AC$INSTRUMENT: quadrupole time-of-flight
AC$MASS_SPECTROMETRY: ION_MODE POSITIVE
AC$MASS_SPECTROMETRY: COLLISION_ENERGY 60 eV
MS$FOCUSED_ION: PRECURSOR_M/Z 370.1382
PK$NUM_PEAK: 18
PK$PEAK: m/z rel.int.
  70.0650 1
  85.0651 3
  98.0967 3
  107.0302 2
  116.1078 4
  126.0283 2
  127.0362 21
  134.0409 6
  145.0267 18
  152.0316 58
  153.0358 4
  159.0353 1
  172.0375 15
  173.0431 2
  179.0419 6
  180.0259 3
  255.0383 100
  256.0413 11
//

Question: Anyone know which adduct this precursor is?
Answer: [M+H]+
Question: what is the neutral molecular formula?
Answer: C17H18F3N3O3
Question: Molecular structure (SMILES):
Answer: CN(CC1CCCO1)C(=O)c1nn(-c2ccccc2C(F)(F)F)cc1O
Question: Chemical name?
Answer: 4-hydroxy-N-methyl-N-{[(2S)-oxolan-2-yl]methyl}-1-[2-(trifluoromethyl)phenyl]-1H-pyrazole-3-carboxamide
